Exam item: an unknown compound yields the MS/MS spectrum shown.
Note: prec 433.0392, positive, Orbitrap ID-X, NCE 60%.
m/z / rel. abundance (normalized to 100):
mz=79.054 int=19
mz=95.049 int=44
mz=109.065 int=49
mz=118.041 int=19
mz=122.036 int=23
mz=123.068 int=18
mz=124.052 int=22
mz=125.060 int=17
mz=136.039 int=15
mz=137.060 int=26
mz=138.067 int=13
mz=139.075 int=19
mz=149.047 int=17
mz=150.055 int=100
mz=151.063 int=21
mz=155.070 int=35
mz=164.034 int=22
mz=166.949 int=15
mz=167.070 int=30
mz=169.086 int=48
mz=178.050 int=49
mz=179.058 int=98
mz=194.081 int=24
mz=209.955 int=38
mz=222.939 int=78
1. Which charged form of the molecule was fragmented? [M+H]+
2. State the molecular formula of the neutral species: C19H17BrN2O5
3. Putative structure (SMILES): COc1cc(OC)c(C=NNC(=O)c2cc3cc(Br)ccc3o2)c(OC)c1
